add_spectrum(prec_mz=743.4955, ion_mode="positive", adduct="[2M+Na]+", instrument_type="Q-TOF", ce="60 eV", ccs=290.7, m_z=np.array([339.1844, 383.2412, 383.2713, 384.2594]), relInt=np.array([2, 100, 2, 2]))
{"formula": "C20H32N4O2", "precursor_ion": "C40H64N8NaO4+", "fragments": "383.2412 C20H32N4NaO2+", "rdbe": "7"}
